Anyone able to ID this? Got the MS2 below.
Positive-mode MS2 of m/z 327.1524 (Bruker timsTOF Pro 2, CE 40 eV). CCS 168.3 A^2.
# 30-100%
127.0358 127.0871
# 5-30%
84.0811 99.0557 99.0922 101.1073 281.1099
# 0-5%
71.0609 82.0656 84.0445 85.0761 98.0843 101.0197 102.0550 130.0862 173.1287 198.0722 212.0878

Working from [M+H]+: M = 327.1524 - 1.0073 = 326.1451 Da.
Taking C16H20F2N2O3 from the 44 candidates at 10 ppm (+2.8 ppm error, RDBE 7).
Sub-formulas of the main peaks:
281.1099 C14H15F2N2O2+, loss of ethanol (C2H6O)
173.1287 C8H17N2O2+, loss of C8H4F2O
127.0871 C6H11N2O+, loss of C10H10F2O2
127.0358 C7H5F2+, loss of C9H16N2O3
102.0550 C4H8NO2+, loss of C12H13F2NO
101.1073 C5H13N2+, loss of C11H8F2O3
99.0922 C5H11N2+, loss of C11H10F2O3
99.0557 C4H7N2O+, loss of C12H14F2O2
84.0811 C5H10N+, loss of C11H11F2NO3
Interpreted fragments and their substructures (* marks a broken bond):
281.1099 *C(=O)N1CCCN(C(=O)Cc2cccc(F)c2F)CC1
173.1287 *N1CCCN(C(=O)OCC)CC1
127.0358 *Cc1cccc(F)c1F
101.1073 *N1CCCN(*)CC1
These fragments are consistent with ethyl 4-[2-(2,3-difluorophenyl)acetyl]-1,4-diazepane-1-carboxylate, C16H20F2N2O3 (CCOC(=O)N1CCCN(C(=O)Cc2cccc(F)c2F)CC1).
